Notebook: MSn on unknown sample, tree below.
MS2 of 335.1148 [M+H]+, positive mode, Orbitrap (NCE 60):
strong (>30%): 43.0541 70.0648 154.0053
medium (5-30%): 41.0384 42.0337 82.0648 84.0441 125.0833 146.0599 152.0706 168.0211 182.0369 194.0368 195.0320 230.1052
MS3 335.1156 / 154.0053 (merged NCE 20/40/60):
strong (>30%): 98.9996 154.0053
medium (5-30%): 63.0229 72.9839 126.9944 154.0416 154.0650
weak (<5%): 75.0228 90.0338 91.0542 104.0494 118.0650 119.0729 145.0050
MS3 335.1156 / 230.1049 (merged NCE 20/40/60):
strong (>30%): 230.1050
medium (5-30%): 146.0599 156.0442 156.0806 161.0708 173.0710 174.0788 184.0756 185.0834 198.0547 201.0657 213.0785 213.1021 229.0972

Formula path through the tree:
C17H20ClN2O3+, minus C10H15NO2 gives C7H5ClNO+
C17H20ClN2O3+, minus C4H6ClO gives C13H14N2O2+
Formula	C17H19ClN2O3
Smiles	Cc1nc(C(C)C)oc1C(=O)N1CC(C)Oc2c(Cl)cccc21
